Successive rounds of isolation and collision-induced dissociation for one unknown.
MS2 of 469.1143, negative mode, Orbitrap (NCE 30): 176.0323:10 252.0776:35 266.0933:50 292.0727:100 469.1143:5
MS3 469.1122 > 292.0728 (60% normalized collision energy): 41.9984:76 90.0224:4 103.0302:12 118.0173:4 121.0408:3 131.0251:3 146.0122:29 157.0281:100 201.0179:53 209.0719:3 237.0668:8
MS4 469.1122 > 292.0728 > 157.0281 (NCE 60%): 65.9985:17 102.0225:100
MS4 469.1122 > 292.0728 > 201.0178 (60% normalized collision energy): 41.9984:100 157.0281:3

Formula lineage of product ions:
C23H16F3N4O4- -(C7H6F3NO)-> C16H10N3O3- -(C8H7O2)-> C8H3N3O-
C23H16F3N4O4- -(C7H6F3NO)-> C16H10N3O3- -(C7H7)-> C9H3N3O3-
adduct: [M-H]-
formula: C23H17F3N4O4
smiles: O=C(Cn1c(=O)n(Cc2ccccc2)c(=O)c2ncccc21)Nc1ccc(OC(F)(F)F)cc1
